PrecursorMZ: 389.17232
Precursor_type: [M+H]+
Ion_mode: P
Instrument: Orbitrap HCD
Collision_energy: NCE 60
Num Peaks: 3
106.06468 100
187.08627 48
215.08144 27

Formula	C21H20N6O2
Rdbe	15
Smiles	O=C(CCCc1nc(=O)c2ccccc2[nH]1)Nc1ccc(Cn2cncn2)cc1
